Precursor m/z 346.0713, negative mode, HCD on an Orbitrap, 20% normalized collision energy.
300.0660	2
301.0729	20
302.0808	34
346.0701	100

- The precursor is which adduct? [M-H]-
- Which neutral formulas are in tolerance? C15H22ClNO2S2 (+1.5 ppm), C20H13NO5 (-2.3 ppm), C16H9F4N5 (-2.4 ppm), C11H15F2N7S2 (-3.6 ppm), C13H18F5NS2 (-4.3 ppm); 49 CHNOPSFCl formulas within 5 ppm
- Composition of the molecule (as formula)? C20H13NO5
- Assign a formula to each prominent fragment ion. 302.0808 C19H12NO3-, 301.0729 C19H11NO3-
- Rings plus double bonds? 15
- Which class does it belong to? Organoheterocyclic compounds > Benzopyrans > 1-benzopyrans
- Give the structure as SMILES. Nc1ccc2c(c1)C1(OC2=O)c2ccc(O)cc2Oc2cc(O)ccc21
- Putative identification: 6-Aminofluorescein
